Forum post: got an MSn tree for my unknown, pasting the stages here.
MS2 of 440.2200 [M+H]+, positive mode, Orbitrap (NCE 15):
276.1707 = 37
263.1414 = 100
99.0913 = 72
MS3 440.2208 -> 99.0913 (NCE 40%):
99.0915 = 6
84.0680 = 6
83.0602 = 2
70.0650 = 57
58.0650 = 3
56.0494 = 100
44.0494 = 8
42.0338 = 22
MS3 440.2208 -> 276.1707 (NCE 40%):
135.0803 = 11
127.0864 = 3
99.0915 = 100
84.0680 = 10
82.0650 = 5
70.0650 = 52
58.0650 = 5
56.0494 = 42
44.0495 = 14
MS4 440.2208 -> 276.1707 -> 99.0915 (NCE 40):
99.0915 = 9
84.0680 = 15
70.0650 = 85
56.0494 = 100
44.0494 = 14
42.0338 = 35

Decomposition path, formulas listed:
C22H27FN7O2+ -(C17H16FN5O2)-> C5H11N2+
C22H27FN7O2+ -(C7H5FN4)-> C15H22N3O2+ -(C10H11NO2)-> C5H11N2+
FORMULA: C22H26FN7O2
SMILES: COc1ccc(CCNC(=O)N2CCN(Cc3nnnn3-c3cccc(F)c3)CC2)cc1
